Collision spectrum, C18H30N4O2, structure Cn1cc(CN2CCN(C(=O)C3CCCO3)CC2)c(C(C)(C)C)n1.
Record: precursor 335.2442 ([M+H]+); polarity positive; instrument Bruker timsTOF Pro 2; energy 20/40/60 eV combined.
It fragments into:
97.077 64 C5H9N2+
109.077 132 C6H9N2+
151.124 999 C9H15N2+
Collision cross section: 188.0
